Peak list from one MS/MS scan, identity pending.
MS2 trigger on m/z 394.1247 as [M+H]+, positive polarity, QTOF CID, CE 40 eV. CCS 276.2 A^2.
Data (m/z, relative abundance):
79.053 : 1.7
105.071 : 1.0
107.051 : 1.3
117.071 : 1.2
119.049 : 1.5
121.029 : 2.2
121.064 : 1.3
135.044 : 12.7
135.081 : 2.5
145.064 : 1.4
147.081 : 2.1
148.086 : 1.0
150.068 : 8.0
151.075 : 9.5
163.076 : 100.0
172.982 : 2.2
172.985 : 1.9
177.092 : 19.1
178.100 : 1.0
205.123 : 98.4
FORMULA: C18H23N3O3S2
GROUPS: amide; thioether; benzene ring
SMILES: Cc1nnc(SCC(=O)NC(c2ccc3c(c2)OCCCO3)C(C)C)s1
